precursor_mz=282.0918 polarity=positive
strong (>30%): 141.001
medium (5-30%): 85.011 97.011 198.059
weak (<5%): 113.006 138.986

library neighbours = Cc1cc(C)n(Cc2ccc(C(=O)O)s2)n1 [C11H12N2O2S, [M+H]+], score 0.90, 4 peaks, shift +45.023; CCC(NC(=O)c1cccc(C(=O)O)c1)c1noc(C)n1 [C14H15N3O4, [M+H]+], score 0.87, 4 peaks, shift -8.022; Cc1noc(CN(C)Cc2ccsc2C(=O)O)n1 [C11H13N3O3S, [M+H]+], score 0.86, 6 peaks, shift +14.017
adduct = [M+H]+
formula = C12H15N3O3S
smiles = Cc1noc(C(C)N(C)Cc2ccsc2C(=O)O)n1
name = 3-({methyl[1-(3-methyl-1,2,4-oxadiazol-5-yl)ethyl]amino}methyl)thiophene-2-carboxylic acid
instrument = Bruker timsTOF Pro 2
collision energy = 40 eV
ccs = 160.1
